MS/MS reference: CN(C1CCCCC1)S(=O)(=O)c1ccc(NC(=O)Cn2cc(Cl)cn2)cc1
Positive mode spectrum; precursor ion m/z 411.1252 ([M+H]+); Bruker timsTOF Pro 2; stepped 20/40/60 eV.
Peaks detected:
87.9951 22
104.0504 143 C7H6N+
108.0447 29
115.0064 577 C4H4ClN2+
120.0458 71 C7H6NO+
132.0450 228 C8H6NO+
156.0120 28 C6H6NO2S+
206.0481 27 C10H9ClN3+
234.0436 220 C11H9ClN3O+
250.0381 156
262.0491 49
298.0059 999 C11H9ClN3O3S+
329.0474 984 C12H14ClN4O3S+
Collision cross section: 202.3
